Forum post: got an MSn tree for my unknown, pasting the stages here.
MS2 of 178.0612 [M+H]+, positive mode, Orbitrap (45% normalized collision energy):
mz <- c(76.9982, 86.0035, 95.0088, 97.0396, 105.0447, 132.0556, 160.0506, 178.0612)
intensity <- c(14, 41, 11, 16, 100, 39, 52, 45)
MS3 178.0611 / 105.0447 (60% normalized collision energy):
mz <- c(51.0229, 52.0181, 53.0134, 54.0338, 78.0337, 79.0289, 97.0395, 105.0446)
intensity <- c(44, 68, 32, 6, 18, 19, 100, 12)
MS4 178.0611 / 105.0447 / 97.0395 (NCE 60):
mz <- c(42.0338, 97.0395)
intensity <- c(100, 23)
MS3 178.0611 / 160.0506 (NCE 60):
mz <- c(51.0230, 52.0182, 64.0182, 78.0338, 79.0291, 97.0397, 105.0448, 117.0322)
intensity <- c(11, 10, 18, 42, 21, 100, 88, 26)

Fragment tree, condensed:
C8H8N3O2+, minus H2O gives C8H6N3O+
1. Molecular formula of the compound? C8H7N3O2
2. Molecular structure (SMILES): Cc1nn2cccnc2c1C(=O)O
